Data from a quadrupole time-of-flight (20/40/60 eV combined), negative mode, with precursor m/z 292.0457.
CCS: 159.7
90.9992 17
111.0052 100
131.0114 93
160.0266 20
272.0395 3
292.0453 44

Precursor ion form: [M-H]-. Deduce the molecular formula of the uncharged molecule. C12H6F3N5O. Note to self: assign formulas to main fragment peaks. 160.0266 C6H2N5O-, 131.0114 C6H2F3-, 111.0052 C6HF2-. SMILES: O=C(Nc1ccnc2ncnn12)c1c(F)cc(F)cc1F.
